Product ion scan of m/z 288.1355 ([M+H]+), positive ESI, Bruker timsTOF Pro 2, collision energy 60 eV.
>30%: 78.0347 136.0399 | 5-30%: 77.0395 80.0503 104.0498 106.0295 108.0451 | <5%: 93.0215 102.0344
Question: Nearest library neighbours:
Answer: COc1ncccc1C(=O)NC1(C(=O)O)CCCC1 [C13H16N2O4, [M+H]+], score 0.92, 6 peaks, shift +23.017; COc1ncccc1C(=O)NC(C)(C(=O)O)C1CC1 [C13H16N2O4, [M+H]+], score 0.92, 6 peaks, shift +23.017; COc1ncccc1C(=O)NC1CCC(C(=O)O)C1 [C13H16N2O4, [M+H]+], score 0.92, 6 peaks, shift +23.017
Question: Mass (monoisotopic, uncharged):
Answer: 287.1270
Question: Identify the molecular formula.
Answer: C15H17N3O3
Question: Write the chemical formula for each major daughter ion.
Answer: 136.0399 C7H6NO2+; 108.0451 C6H6NO+; 80.0503 C5H6N+; 78.0347 C5H4N+; 77.0395 C6H5+
Question: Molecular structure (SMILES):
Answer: c1(NC(=O)c2cccnc2OC)cc(CCOC)ccn1
